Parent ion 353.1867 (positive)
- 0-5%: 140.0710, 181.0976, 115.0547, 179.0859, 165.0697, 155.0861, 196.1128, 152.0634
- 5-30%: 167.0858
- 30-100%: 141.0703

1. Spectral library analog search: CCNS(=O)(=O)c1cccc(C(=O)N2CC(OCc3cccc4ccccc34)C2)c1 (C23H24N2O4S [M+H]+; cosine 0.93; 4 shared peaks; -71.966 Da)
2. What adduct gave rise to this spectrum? [M+H]+
3. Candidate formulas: C21H24N2O3 (+2.1 ppm), C11H22F6N6 (-4.5 ppm), C13H29ClN6OS (-5.1 ppm), C17H20N8O (+9.7 ppm); 47 CHNOPSFCl formulas within 10 ppm
4. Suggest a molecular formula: C21H24N2O3
5. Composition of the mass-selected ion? C21H25N2O3+
6. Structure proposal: COCc1cc(C2CN(CC(O)Cc3ccc4ccccc4c3)C2)no1
7. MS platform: Bruker timsTOF Pro 2
8. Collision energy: 40 eV
9. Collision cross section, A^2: 190.5
